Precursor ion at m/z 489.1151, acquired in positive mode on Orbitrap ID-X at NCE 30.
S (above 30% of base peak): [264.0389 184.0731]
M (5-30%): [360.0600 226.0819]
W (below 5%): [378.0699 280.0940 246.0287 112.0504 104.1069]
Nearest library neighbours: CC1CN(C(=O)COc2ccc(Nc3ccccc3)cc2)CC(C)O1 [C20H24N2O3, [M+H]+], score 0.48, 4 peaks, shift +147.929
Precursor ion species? [M]+
Elemental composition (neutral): C14H27N4O11P2+
Present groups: alcohol; quaternary ammonium; phosphate; pyrimidine
Elucidated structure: C[N+](C)(C)CCOP(=O)(O)OP(=O)(O)OCC1OC(n2ccc(N)nc2=O)C(O)C1O
What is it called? CDP-choline
Name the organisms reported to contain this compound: Homo sapiens, Caenorhabditis elegans
